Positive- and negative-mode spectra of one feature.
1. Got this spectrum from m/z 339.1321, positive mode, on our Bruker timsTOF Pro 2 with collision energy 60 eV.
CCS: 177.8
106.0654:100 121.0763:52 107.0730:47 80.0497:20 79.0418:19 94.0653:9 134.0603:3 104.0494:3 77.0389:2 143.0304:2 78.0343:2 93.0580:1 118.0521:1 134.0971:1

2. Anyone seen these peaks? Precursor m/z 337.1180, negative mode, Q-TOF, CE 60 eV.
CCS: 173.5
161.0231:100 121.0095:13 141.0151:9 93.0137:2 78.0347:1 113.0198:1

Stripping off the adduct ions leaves 338.1248 from 339.1321 as [M+H]+, 338.1253 from 337.1180 as [M-H]-.
Formula: C17H17F3N2O2
Fragments: from the [M+H]+ precursor, 121.0763 C7H9N2+; 107.0730 C7H9N+; 106.0654 C7H8N+; 80.0497 C5H6N+; 79.0418 C5H5N+
Smiles: CC(Oc1ccccc1C(F)(F)F)C(=O)NC(C)c1ccncc1
